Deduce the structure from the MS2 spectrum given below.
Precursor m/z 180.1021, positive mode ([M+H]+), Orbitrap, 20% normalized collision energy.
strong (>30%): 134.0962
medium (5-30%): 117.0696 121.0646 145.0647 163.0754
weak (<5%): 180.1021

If [M+H]+ is correct, the neutral compound is 180.1021 - 1.0073 = 179.0948 Da.
Formula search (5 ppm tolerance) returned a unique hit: C10H13NO2 [+1.1 ppm; RDBE 5].
So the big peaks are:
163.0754 C10H11O2+, loss of ammonia (H3N)
145.0647 C10H9O+, loss of H5NO
134.0962 C9H12N+, loss of formic acid (or H2O + CO) (CH2O2)
121.0646 C8H9O+, loss of C2H5NO
117.0696 C9H9+, loss of CH5NO2
Which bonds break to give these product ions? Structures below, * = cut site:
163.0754 *C(Cc1ccc(C)cc1)C(=O)O
145.0647 *C(=O)C(*)Cc1ccc(C)cc1
134.0962 *C(N)Cc1ccc(C)cc1
117.0696 *C(*)Cc1ccc(C)cc1
Formula C10H13NO2 - structure Cc1ccc(CC(N)C(=O)O)cc1.
